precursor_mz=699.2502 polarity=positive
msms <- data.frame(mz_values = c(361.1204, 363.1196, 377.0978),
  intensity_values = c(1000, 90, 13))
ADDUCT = [2M+Na]+
NEUTRAL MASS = 338.1300
FORMULA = C16H22N2O4S
RDBE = 7
INSTRUMENT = Bruker timsTOF Pro 2
COLLISION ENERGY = 20 eV
CCS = 241.9
